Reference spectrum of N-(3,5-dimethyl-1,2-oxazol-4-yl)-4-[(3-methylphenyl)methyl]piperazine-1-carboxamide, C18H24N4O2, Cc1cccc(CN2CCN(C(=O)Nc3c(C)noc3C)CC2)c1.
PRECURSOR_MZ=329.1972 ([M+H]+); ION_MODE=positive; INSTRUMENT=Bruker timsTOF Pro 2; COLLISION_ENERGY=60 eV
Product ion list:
+++, 30-100%: 105.0706
++, 5-30%: 77.0398,79.0553,103.0550
